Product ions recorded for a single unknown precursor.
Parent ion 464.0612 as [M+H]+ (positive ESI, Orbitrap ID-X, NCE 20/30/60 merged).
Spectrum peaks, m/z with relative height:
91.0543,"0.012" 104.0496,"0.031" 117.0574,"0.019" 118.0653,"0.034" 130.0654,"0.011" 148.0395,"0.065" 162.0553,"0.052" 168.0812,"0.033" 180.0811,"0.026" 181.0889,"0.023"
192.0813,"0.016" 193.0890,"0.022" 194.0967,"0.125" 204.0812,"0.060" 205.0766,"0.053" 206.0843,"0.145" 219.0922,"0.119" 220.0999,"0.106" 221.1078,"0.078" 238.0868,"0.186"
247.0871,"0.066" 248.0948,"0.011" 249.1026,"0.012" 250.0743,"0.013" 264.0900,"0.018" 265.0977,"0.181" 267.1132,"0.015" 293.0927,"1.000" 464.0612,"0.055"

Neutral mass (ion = [M+H]+): 464.0612 - 1.0073 = 463.0539 Da.
The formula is C23H18BrN3O3 (+1.7 ppm, RDBE 16).
Assign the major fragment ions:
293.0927 C17H13N2O3+, loss of C6H6BrN
265.0977 C16H13N2O2+, loss of C7H6BrNO
238.0868 C15H12NO2+, loss of C8H7BrN2O
220.0999 C15H12N2+, loss of C8H7BrNO3
219.0922 C15H11N2+, loss of C8H8BrNO3
206.0843 C14H10N2+, loss of C9H9BrNO3
194.0967 C14H12N+, loss of C9H7BrN2O3
Q: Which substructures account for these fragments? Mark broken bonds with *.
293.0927 *C(=O)C(C#N)=Cc1cc(C)n(-c2ccc(C(=O)O)cc2)c1C
265.0977 *C(C#N)=Cc1cc(C)n(-c2ccc(C(=O)O)cc2)c1C
238.0868 *C(*)=Cc1cc(C)n(-c2ccc(C(=O)O)cc2)c1C
220.0999 *C(C#N)=Cc1cc(C)n(-c2ccc(*)cc2)c1C
Pretty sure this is Cc1cc(C=C(C#N)C(=O)Nc2cccc(Br)c2)c(C)n1-c1ccc(C(=O)O)cc1 - formula checks out as C23H18BrN3O3.
